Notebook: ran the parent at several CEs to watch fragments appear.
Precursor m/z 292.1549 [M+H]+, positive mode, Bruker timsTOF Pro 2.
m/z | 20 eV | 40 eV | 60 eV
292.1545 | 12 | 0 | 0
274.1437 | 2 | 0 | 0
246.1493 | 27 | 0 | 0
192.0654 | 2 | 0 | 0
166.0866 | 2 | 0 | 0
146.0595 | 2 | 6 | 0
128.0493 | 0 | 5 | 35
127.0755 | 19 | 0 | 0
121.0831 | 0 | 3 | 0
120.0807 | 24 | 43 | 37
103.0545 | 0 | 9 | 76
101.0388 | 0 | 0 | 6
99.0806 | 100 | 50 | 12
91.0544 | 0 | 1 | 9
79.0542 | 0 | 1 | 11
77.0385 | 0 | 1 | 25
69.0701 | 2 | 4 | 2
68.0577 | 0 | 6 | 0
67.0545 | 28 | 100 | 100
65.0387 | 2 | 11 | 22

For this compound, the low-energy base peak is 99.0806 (C6H11O+) and the high-energy base peak is 67.0545 (C5H7+).
Note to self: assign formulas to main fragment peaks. 246.1493 C15H20NO2+, 128.0493 C9H6N+, 127.0755 C7H11O2+, 120.0807 C8H10N+, 103.0545 C8H7+, 99.0806 C6H11O+, 79.0542 C6H7+, 77.0385 C6H5+. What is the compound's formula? C16H21NO4. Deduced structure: COCC1(C(=O)NC(Cc2ccccc2)C(=O)O)CCC1.
